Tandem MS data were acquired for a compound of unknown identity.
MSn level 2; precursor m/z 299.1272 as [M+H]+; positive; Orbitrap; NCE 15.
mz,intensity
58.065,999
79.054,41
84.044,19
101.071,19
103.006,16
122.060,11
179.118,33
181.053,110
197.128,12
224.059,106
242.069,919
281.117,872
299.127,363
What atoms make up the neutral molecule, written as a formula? C13H19ClN4O2. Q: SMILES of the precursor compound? O=C(NC1CC(Cn2cc(Cl)cn2)CC1O)N1CCC1.
